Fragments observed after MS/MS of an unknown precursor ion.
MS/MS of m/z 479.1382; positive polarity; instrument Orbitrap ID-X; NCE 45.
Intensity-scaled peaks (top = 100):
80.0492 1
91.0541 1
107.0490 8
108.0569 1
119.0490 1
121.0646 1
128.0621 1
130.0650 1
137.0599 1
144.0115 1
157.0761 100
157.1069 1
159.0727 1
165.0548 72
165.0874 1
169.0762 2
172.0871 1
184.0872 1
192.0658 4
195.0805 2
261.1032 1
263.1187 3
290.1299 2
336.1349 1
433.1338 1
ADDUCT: [M+H]+
FORMULA: C24H22N4O5S
NAME: Taprenepag
SMILES: O=C(O)COc1cccc(CN(Cc2ccc(-n3cccn3)cc2)S(=O)(=O)c2cccnc2)c1
